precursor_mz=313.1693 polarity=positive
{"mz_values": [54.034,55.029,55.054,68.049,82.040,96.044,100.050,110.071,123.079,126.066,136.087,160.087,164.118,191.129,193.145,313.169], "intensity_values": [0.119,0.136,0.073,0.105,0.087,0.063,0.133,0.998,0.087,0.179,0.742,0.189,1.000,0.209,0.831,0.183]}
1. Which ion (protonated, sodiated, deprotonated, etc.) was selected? [M+H]+
2. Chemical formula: C14H24N4O2S
3. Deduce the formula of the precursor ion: C14H25N4O2S+
4. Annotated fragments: 193.145 C10H17N4+, 164.118 C9H14N3+, 110.071 C5H8N3+
5. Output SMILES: CC(C)CS(=O)(=O)N1CCCC(c2nnc3n2CCC3)C1
6. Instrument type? Orbitrap ID-X, MSn scans merged into one pseudo-MS2
7. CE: NCE 20/40/45/60 merged
